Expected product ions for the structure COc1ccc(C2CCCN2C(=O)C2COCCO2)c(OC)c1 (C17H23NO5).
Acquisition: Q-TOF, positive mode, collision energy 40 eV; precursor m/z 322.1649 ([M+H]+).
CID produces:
mz Int. Ion
191.1072 1.00 C12H15O2+
176.0839 0.38 C11H12O2+
160.0889 0.35 C11H12O+
121.0657 0.31 C8H9O+
70.0656 0.24 C4H8N+
137.0605 0.21 C8H9O2+
87.0444 0.20 C4H7O2+
151.0761 0.17 C9H11O2+
161.0606 0.15 C10H9O2+
159.0809 0.13 C11H11O+
165.0914 0.10 C10H13O2+
149.0603 0.09 C9H9O2+
